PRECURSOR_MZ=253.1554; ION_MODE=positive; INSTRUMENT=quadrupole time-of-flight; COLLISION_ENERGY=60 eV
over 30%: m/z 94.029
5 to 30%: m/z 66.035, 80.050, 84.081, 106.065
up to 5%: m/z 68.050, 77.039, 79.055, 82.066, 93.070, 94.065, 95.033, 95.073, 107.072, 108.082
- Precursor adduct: [M+H]+
- Neutral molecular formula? C13H20N2O3
- Which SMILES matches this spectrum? C(OC)C1CN(C(=O)c2ccc[nH]2)CC(C)(C)O1
